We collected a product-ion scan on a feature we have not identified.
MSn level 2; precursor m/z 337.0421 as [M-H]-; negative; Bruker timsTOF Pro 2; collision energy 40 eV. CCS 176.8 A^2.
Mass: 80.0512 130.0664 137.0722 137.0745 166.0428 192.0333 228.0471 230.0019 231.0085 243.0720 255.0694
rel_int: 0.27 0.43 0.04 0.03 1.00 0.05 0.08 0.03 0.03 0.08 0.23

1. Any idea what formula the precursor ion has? C15H14ClN2O3S-
2. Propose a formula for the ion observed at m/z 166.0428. C9H9ClN-
3. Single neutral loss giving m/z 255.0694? H2O3S
4. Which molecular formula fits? C15H15ClN2O3S
5. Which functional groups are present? amide, benzene ring, aryl chloride
6. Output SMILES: Cc1[nH]ccc1C(=O)N(C)C1CS(=O)(=O)c2ccc(Cl)cc21
